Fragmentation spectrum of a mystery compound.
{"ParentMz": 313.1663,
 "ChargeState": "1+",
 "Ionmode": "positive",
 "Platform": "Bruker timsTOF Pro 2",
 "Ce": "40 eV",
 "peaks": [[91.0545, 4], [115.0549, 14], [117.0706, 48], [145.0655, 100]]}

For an [M+H]+ ion, the uncharged species has mass 313.1663 - 1.0073 = 312.1590 Da.
There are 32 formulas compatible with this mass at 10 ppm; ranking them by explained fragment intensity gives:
C10H20N10S -0.9 ppm, 100%
C17H20N4O2 +1.3 ppm, 100%
C14H21FN4O3 -2.4 ppm, 100%
C12H21ClN8 +4.0 ppm, 100%
C15H25N2O3P -4.0 ppm, 100%
C17H20N4O2 and C10H20N10S tie on the fragments. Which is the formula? C17H20N4O2 (+1.3 ppm, RDBE 10).
Sub-formulas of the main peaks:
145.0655 C10H9O+, loss of C7H12N4O
117.0706 C9H9+, loss of C8H12N4O2
115.0549 C9H7+, loss of C8H14N4O2
91.0545 C7H7+, loss of C10H14N4O2; benzyl/tropylium
Substructure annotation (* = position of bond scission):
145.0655 *C(=O)c1cccc2c1CCC2
117.0706 *c1cccc2c1CCC2
115.0549 *c1cccc2c1CCC2
Answer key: 4-(2,3-dihydro-1H-indene-4-carbonyl)-2-(4-methyl-4H-1,2,4-triazol-3-yl)morpholine (C17H20N4O2); SMILES Cn1cnnc1C1CN(C(=O)c2cccc3c2CCC3)CCO1
No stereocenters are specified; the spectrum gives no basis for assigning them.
